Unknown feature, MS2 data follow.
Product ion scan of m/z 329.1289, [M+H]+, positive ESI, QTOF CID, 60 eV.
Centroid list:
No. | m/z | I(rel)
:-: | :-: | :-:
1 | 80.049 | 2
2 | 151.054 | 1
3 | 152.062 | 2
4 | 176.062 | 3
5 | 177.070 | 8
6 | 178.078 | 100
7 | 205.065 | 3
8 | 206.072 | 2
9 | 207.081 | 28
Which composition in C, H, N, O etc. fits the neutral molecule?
C21H16N2O2
Please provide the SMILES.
O=C(NC(c1ccccc1)c1cc2ccccc2o1)c1ccncc1
